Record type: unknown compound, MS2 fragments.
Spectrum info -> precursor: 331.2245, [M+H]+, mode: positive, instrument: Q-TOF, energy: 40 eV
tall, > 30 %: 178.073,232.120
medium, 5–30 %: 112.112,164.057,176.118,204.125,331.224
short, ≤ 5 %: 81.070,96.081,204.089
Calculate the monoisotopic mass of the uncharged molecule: 330.2168
Elemental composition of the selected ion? C17H27N6O+
Which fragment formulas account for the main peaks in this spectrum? 232.120 C11H14N5O+, 204.125 C10H14N5+, 178.073 C7H8N5O+, 164.057 C6H6N5O+, 112.112 C7H14N+
Any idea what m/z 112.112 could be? C7H14N+
Which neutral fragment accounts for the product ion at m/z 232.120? C6H13N
What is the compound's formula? C17H26N6O
Rings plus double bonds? 8
Substructures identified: tertiary amine, aniline nitrogen, piperidine
Canonical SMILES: O=c1[nH]nc2ccc(N3CCCC(CN4CCCCCC4)C3)nn12
